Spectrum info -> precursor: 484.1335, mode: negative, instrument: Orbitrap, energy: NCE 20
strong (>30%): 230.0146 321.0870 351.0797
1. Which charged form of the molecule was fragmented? [M-H]-
2. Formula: C27H23N3O4S
3. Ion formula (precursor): C27H22N3O4S-
4. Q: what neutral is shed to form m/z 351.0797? C8H7NO
5. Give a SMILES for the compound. COc1cccc(Cn2c(SCC(=O)NCc3ccccc3)nc3c(oc4ccccc43)c2=O)c1
